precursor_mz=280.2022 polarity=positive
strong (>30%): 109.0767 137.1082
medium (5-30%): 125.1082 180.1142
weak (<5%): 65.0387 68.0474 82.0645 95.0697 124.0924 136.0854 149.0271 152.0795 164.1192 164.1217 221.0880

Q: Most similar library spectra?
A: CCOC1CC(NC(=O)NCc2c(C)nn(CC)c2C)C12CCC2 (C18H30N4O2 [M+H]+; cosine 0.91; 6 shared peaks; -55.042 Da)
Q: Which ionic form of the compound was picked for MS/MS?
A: [M+H]+
Q: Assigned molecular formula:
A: C15H25N3O2
Q: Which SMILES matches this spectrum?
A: CCn1nc(C)c(CNC(=O)C(C)(O)C2CCC2)c1C
Q: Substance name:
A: 2-cyclobutyl-N-[(1-ethyl-3,5-dimethyl-1H-pyrazol-4-yl)methyl]-2-hydroxypropanamide
Q: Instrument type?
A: Bruker timsTOF Pro 2
Q: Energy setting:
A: 40 eV
Q: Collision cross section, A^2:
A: 168.4
